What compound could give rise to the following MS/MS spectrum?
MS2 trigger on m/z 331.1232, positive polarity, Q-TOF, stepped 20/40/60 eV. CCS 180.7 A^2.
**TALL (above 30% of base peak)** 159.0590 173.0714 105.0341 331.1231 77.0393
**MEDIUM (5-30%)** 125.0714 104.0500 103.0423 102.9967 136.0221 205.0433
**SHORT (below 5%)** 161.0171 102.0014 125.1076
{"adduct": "[M+H]+", "formula": "C16H18N4O2S", "smiles": "CC(Sc1nnc(C(C)(C)C)o1)c1noc(-c2ccccc2)n1"}
